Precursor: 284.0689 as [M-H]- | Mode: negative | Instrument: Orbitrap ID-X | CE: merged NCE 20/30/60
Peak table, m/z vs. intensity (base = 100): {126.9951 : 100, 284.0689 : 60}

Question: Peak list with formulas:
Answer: 126.9951 C6H4ClO-
Question: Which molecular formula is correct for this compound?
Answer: C13H16ClNO4
Question: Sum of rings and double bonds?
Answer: 6
Question: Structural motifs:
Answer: carboxylic acid, tertiary amine, benzene ring, morpholine, aryl chloride
Question: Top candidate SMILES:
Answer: O=C(O)c1ccc(OCCN2CCOCC2)c(Cl)c1
